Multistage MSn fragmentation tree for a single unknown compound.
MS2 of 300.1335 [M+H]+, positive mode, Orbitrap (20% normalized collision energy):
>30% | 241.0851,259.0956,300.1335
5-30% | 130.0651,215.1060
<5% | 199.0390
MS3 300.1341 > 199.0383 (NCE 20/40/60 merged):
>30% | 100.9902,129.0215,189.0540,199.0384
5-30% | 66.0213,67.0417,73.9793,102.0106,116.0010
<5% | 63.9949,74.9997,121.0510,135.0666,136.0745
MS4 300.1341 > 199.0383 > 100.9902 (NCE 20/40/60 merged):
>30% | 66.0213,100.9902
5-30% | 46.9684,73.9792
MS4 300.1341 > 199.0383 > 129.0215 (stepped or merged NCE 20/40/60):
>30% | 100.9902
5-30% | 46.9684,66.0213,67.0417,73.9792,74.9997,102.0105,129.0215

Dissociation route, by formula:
C11H19ClN7O+ -(C4H11N3)-> C7H8ClN4O+
- Neutral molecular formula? C11H18ClN7O
- Name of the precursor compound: EIPA
- SMILES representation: O=C(N=C(N)N)c1nc(Cl)c(N(CC)C(C)C)nc1N
